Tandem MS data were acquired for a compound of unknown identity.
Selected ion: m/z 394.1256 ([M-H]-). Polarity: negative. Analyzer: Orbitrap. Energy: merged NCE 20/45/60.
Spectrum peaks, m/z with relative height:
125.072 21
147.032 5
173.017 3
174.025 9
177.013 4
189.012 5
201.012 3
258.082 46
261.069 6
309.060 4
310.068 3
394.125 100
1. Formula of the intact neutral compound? C18H25N3O3S2
2. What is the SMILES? C(C)(CC)C(=O)Nc1nc(-c2ccc(S(=O)(=O)N(CC)CC)cc2)cs1
3. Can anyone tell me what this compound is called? FASN-IN-1
